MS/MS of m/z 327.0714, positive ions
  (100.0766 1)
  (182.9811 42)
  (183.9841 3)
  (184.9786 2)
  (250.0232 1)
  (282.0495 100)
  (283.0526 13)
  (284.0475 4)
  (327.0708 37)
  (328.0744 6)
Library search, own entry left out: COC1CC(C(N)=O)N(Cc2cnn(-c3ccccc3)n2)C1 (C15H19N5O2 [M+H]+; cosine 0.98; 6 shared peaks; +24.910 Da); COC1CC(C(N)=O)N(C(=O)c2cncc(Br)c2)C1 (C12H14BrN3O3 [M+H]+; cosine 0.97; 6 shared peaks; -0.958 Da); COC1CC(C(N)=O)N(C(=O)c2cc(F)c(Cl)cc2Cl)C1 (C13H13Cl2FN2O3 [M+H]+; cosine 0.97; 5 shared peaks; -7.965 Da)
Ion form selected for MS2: [M+H]+
What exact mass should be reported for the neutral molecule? 326.0630
Give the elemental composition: C14H19BrN2O2
Main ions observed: 282.0495 C13H17BrNO+, 182.9811 C8H8Br+
Q: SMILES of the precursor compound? COC1CC(C(N)=O)N(Cc2ccc(C)cc2Br)C1
MS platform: Bruker timsTOF Pro 2
CE: 20 eV
